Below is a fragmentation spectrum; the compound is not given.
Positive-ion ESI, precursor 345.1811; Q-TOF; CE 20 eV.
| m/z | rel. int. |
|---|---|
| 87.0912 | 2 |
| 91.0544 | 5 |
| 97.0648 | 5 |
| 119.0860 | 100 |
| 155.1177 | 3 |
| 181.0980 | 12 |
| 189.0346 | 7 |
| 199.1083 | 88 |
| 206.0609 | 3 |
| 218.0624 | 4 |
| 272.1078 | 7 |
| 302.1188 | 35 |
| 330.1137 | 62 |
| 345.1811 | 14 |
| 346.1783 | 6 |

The [M+H]+ assignment implies a neutral mass of 345.1811 - 1.0073 = 344.1738 Da.
52 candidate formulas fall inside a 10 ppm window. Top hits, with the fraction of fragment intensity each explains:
C19H24N2O4 +0.6 ppm, 63%
C12H24N8O2S -1.4 ppm, 65%
C16H25FN2O5 -2.7 ppm, 63%
Coverage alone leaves C19H24N2O4 and C12H24N8O2S tied. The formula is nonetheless C19H24N2O4 (+0.6 ppm, RDBE 9).
Assigned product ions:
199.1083 C9H15N2O3+, loss of C10H10O
181.0980 C9H13N2O2+, loss of C10H12O2
119.0860 C9H11+, loss of C10H14N2O4
97.0648 C6H9O+, loss of C13H16N2O3
Q: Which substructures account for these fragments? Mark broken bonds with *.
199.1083 *N1CCN(C(=O)C2(C(=O)O)CC2)CC1
119.0860 *C(C)(C)c1ccccc1
Identified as CC(C)(C(=O)N1CCN(C(=O)C2(C(=O)O)CC2)CC1)c1ccccc1 (molecular formula C19H24N2O4).
